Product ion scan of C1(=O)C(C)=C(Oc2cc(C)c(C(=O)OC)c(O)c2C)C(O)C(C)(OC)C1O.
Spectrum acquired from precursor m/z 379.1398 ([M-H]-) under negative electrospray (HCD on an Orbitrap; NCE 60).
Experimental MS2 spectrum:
strong (>30%): 119.050 [C8H7O-] 163.040 [C9H7O3-]
weak (<5%): 41.003 [C2HO-] 107.050 [C7H7O-] 135.045 [C8H7O2-] 153.056 [C8H9O3-] 181.051 [C9H9O4-] 227.071 [C14H11O3-] 253.086 [C16H13O3-]
